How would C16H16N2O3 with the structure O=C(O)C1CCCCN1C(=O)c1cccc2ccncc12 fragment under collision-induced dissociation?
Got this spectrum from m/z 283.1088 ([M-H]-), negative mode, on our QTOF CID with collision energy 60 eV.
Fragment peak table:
102.0340 <8> 128.0507 <100> [C9H6N-] 167.0615 <13> [C11H7N2-] 182.0481 <6> [C11H6N2O-] 183.0562 <4> [C11H7N2O-] 193.0797 <35> 195.0546 <23> [C12H7N2O-] 208.0624 <33> [C13H8N2O-] 221.0720 <4> [C14H9N2O-] 235.0878 <6> [C15H11N2O-]
